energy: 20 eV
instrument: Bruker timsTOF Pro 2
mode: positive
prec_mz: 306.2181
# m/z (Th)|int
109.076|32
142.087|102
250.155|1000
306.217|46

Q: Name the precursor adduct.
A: [M+H]+
Q: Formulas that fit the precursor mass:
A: C17H27N3O2 (+1.6 ppm), C15H32NO3P (-3.8 ppm), C14H31N3O2S (-9.4 ppm), C15H26F3N3 (+9.6 ppm); 9 CHNOPSFCl formulas within 10 ppm
Q: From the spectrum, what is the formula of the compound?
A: C17H27N3O2
Q: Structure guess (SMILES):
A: Cc1cccc(NC2CCN(CC(=O)OC(C)(C)C)CC2)n1
